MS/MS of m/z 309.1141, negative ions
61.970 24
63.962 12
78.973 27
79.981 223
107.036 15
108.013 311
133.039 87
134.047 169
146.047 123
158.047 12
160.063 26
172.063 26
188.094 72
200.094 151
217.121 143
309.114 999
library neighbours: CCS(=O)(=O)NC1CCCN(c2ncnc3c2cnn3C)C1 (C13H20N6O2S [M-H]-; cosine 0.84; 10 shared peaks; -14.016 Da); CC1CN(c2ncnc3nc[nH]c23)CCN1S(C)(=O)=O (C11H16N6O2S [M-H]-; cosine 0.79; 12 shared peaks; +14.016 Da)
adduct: [M-H]-
candidate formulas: C10H12F2N10 (-0.2 ppm), C12H18N6O2S (+0.6 ppm), C20H14N4 (-1.5 ppm), C11H20ClFN4O3 (+1.9 ppm), C9H19FN6O3S (-3.1 ppm); 21 CHNOPSFCl formulas within 5 ppm
formula: C12H18N6O2S
diagnostic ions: 134.047 = deprotonated adenine
smiles: CCS(=O)(=O)NC1CCN(c2ncnc3nc[nH]c23)CC1
instrument: Orbitrap ID-X
collision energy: stepped or merged NCE 20/45/60
